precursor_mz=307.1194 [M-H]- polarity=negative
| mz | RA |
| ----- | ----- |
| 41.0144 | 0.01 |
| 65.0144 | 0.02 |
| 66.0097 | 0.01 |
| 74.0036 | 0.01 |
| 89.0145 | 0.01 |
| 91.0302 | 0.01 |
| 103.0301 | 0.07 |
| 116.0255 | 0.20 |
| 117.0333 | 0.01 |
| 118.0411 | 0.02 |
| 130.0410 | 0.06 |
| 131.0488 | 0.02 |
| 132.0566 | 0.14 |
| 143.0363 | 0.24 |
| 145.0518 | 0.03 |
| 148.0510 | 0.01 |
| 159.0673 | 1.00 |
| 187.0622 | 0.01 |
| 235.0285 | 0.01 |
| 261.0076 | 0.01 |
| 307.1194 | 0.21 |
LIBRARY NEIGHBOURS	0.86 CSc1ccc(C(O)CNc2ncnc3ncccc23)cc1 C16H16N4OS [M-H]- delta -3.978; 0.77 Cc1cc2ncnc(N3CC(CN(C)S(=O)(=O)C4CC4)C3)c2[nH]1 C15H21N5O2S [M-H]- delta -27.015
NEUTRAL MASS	308.1273
FORMULA	C17H16N4O2
SMILES	OC(CNc1ncnc2ncccc12)c1ccc2c(c1)CCO2
INSTRUMENT	Orbitrap ID-X, MSn scans merged into one pseudo-MS2
COLLISION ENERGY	stepped or merged NCE 20/30/40/60
